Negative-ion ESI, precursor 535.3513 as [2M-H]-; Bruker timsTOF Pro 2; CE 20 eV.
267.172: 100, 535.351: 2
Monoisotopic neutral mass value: 268.1787
Chemical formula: C14H24N2O3
